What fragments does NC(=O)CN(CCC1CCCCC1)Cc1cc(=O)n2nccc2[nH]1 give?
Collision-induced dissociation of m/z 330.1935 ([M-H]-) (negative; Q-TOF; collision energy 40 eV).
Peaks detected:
ABUNDANT, above 30% of base peak | 147.0437, 148.0513, 175.0627, 271.1570
LESS ABUNDANT, 5-30% | 92.0510, 161.0468, 243.1509, 273.1727, 285.1734, 330.1944
LOW ABUNDANCE, below 5% | 106.0416, 118.0296, 133.0284, 159.0312, 173.0473, 287.1879
